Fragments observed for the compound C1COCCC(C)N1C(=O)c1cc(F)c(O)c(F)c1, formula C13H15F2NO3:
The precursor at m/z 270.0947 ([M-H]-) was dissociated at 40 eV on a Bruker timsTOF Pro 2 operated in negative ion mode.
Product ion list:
LARGE, > 30 %	128.008, 129.015, 270.095, 156.003
MEDIUM, 5–30 %	142.023, 198.037, 168.026, 184.021
Collision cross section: 172.4
